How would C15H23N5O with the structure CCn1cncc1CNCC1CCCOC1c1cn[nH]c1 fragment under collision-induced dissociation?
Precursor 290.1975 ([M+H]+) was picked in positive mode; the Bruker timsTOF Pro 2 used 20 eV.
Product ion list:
97.0766 7 C5H9N2+
109.0765 67 C6H9N2+
138.1029 71 C7H12N3+
290.1979 100 C15H24N5O+
Ion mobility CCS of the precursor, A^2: 168.5
